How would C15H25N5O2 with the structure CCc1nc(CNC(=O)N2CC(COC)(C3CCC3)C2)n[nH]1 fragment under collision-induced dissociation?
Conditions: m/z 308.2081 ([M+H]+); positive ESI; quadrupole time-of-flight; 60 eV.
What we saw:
77.0393 / 49% (C6H5+)
79.0550 / 44% (C6H7+)
81.0707 / 9% (C6H9+)
82.0655 / 6% (C5H8N+)
91.0547 / 46% (C7H7+)
93.0702 / 7% (C7H9+)
94.0652 / 8% (C6H8N+)
95.0858 / 5% (C7H11+)
96.0814 / 4% (C6H10N+)
105.0705 / 11% (C8H9+)
110.0719 / 100% (C5H8N3+)
128.0824 / 4%
Collision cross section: 179.9
